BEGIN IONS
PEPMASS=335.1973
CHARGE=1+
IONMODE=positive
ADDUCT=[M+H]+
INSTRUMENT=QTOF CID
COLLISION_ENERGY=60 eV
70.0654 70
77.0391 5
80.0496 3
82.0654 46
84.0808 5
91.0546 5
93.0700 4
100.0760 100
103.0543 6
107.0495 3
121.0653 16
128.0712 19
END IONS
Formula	C18H26N2O4
Smiles	CC(C)Oc1ccc(CCNC(=O)CN2CCCC2C(=O)O)cc1
